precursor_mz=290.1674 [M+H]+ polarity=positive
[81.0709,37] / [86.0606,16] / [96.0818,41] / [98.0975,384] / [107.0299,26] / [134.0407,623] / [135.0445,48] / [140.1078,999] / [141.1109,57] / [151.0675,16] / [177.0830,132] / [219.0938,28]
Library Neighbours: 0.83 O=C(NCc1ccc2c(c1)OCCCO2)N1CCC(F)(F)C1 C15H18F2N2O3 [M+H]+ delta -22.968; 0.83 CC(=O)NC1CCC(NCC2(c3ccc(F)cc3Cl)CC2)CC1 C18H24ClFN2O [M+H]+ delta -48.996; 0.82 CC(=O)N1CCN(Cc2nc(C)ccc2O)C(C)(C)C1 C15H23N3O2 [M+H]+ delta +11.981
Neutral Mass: 289.1590
Formula: C16H20FN3O
Precursor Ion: C16H21FN3O+
Fragments: 177.0830 C10H10FN2+, 140.1078 C8H14NO+, 134.0407 C8H5FN+, 98.0975 C6H12N+, 96.0818 C6H10N+
Smiles: Fc1ccc(CN2CCN(C(C)=O)CC2(C)C)c(C#N)c1
Instrument: Bruker timsTOF Pro 2
Collision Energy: 40 eV
